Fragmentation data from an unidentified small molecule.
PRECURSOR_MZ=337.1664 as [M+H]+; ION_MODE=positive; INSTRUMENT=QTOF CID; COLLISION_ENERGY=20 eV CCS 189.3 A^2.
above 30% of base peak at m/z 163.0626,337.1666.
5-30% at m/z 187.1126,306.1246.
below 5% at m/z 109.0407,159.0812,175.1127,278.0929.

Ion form [M+H]+; neutral M computed as 337.1664 - 1.0073 = 336.1591.
Within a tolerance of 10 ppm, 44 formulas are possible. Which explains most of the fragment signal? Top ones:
C12H20N10S -0.6 ppm, 100%
C13H26Cl2N6 -1.4 ppm, 100%
C19H20N4O2 +1.5 ppm, 100%
C14H21ClN8 +4.0 ppm, 100%
C19H20N4O2 and C12H20N10S tie on the fragments. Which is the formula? C19H20N4O2 (+1.5 ppm, RDBE 12).
MS2 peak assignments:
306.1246 C18H16N3O2+, loss of CH5N
187.1126 C13H15O+, loss of C6H6N4O
163.0626 C7H7N4O+, loss of C12H14O
Identified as CCOc1ccc(C2=CCN(c3ncnc4onc(C)c34)CC2)cc1 (molecular formula C19H20N4O2).
